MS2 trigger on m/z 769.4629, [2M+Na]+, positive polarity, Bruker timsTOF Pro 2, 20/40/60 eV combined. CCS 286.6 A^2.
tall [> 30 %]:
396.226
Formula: C21H31N3O3
Fragments: 396.226 C21H31N3NaO3+
Rdbe: 8
